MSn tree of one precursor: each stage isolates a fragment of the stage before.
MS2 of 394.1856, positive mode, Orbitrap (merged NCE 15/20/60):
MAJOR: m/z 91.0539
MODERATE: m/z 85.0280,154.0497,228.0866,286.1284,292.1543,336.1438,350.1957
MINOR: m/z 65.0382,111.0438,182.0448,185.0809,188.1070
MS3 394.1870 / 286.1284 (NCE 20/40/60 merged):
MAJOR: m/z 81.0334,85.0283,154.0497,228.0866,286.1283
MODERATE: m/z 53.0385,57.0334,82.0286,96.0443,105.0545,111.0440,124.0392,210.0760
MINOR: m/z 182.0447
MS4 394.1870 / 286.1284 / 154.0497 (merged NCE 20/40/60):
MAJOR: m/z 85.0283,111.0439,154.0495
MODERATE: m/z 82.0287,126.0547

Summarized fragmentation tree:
C20H28NO7+, minus C7H8O gives C13H20NO6+, minus C6H12O3 gives C7H8NO3+
adduct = [M+H]+
formula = C20H27NO7
smiles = CCOC(=O)COC1CC(NC(=O)OCc2ccccc2)C2OC(C)(C)OC12
